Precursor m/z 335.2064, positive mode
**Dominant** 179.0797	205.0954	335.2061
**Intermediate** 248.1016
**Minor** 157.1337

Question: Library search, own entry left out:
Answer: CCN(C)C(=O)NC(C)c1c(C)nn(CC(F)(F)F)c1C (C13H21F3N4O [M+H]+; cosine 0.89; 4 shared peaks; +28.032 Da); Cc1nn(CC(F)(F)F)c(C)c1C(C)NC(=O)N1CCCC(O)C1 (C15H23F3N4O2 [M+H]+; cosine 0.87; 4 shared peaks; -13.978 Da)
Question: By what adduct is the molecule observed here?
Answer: [M+H]+
Question: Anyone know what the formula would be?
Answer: C15H25F3N4O
Question: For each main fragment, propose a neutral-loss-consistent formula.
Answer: 248.1016 C10H13F3N3O+; 205.0954 C9H12F3N2+; 179.0797 C7H10F3N2+
Question: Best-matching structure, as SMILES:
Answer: CCC(C)(C)NC(=O)NC(C)c1c(C)nn(CC(F)(F)F)c1C
Question: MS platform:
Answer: Bruker timsTOF Pro 2
Question: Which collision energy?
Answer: 20 eV
Question: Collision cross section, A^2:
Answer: 179.3
